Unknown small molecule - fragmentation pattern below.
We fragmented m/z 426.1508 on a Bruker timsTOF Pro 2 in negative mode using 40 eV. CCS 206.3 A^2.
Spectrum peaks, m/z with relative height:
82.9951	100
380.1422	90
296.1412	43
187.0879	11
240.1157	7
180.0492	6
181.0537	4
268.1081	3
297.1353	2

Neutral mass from [M+HCOO]-: 426.1508 - 44.9982 = 381.1526 Da.
formula_candidates=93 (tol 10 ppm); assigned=C21H23N3O2S; error=+3.9 ppm; rdbe=12
Annotated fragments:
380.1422 C21H22N3O2S-, loss of formic acid from the adduct (CH2O2)
296.1412 C17H18N3O2-, loss of C5H6O2S
240.1157 C14H14N3O-, loss of C8H10O3S
187.0879 C11H11N2O-, loss of C11H13NO3S
180.0492 C9H10NOS-, loss of C13H14N2O3
82.9951 C4H3S-, loss of C18H21N3O4
Each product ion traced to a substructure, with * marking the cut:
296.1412 *C(=O)NC1CCN(C(=O)c2cn(CC)c3ccccc23)CC1
240.1157 *NC1CCN(C(=O)c2cn(*)c3ccccc23)CC1
187.0879 *N(*)C(=O)c1cn(CC)c2ccccc12
82.9951 *c1ccsc1
The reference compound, CCn1cc(C(=O)N2CCC(NC(=O)c3ccsc3)CC2)c2ccccc21, has the formula C21H23N3O2S.
